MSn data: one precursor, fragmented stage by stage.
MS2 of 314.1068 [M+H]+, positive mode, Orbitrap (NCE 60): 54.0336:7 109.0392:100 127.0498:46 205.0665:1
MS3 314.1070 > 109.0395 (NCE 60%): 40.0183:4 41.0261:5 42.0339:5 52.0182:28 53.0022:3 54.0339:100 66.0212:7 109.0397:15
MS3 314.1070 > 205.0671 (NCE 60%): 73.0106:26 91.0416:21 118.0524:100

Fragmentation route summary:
C15H16N5OS+ -(C10H11N3S)-> C5H5N2O+
1. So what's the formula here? C15H15N5OS
2. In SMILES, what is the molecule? Cc1csc(Nc2ccc(NC(=O)c3ccn(C)n3)cc2)n1
